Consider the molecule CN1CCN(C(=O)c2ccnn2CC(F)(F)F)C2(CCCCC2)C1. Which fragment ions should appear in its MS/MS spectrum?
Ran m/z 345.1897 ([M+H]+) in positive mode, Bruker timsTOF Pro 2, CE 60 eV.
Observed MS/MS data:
(95.086,7), (99.036,3), (102.015,3), (127.031,50), (129.026,5), (157.021,100), (177.028,97), (220.070,11)
CCS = 172.7
